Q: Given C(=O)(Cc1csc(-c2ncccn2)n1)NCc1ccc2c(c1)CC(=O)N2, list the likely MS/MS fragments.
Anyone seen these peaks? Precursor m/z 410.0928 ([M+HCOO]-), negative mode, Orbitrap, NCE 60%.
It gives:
**intense, over 30%** 41.9981 [CNO-]	44.9977	144.0448
